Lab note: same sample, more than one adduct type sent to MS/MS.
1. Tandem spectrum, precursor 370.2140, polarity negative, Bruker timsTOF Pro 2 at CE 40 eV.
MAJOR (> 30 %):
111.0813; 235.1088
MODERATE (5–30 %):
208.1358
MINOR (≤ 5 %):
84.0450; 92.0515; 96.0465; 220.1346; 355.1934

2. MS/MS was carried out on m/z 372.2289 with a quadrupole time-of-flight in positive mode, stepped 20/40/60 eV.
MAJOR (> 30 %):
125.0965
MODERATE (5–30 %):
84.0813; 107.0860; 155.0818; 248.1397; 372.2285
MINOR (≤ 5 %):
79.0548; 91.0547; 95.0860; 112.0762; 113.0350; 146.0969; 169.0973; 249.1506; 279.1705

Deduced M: 371.2213 from 370.2140 as [M-H]-, 371.2216 from 372.2289 as [M+H]+.
1. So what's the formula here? C21H29N3O3
2. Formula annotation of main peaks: from the [M+H]+ precursor, 248.1397 C13H18N3O2+, 155.0818 C7H11N2O2+, 125.0965 C8H13O+, 107.0860 C8H11+, 84.0813 C5H10N+
3. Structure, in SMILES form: C=C(C)C1OCCC1CNC(=O)N(C)C1CCCN(c2ccccc2)C1=O
